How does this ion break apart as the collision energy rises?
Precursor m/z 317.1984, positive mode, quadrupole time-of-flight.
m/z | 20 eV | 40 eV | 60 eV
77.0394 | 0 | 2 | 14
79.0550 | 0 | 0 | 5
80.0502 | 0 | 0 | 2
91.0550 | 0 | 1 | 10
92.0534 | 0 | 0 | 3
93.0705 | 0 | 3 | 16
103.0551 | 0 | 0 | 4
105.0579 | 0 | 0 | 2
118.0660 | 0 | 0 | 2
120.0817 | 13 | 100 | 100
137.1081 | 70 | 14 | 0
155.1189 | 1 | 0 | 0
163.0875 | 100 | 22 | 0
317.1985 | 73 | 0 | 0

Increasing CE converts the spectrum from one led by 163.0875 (C9H11N2O+) to one led by 120.0817 (C8H10N+).
ADDUCT: [M+H]+
FRAGMENTS: 163.0875 C9H11N2O+, 137.1081 C8H13N2+, 120.0817 C8H10N+, 93.0705 C7H9+, 91.0550 C7H7+, 77.0394 C6H5+
FORMULA: C17H24N4O2
SMILES: Cc1ccc(CNC(=O)NCC2CC(=O)N(C3CC3)C2)nc1C
NAME: 3-[(1-cyclopropyl-5-oxopyrrolidin-3-yl)methyl]-1-[(5,6-dimethylpyridin-2-yl)methyl]urea
